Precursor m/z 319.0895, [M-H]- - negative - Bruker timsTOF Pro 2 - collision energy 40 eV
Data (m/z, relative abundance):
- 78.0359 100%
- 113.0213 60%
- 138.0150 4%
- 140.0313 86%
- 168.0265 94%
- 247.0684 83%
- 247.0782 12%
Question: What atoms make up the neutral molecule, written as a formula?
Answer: C16H14F2N2O3
Question: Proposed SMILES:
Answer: O=C(O)CCN(Cc1ccc(F)c(F)c1)C(=O)c1cccnc1
